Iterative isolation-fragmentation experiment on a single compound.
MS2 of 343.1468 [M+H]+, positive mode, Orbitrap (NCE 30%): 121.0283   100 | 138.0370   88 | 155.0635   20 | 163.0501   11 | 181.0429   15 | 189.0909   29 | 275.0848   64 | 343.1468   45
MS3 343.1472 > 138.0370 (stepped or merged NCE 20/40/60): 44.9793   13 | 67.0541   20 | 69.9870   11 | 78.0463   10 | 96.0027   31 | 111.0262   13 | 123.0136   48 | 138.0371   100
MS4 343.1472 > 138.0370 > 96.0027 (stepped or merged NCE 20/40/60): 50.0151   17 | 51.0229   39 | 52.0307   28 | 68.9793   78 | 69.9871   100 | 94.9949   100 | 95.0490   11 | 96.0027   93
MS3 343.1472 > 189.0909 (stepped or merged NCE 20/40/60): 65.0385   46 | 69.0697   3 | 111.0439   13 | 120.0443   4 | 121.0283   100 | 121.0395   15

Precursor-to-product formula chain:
C19H23N2O2S+ -(C12H15NO2)-> C7H8NS+ -(C2H4N)-> C5H4S+
C19H23N2O2S+ -(C7H10N2S)-> C12H13O2+
{"formula": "C19H22N2O2S", "smiles": "CCc1ccc(C=NNC(=O)c2ccc(OC3CCCC3)cc2)s1"}
